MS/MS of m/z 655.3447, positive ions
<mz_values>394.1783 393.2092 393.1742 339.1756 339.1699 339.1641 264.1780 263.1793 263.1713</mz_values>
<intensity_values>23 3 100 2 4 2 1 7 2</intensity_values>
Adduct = [2M+Na]+
Formula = C18H24N2O3
Precursor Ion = C36H48N4NaO6+
Instrument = Bruker timsTOF Pro 2
Collision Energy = 20 eV
Ccs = 252.9
